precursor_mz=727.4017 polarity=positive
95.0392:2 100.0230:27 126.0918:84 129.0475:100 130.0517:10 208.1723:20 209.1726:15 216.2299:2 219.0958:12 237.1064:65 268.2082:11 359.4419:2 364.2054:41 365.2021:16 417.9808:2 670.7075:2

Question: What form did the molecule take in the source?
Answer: [2M+H]+
Question: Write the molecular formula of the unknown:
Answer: C19H29N3O2S
Question: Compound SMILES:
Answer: CN(Cc1cscn1)C(=O)C1CCC(NC(=O)CC2CCCC2)CC1
Question: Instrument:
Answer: Bruker timsTOF Pro 2
Question: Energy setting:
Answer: 60 eV
Question: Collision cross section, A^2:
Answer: 285.8
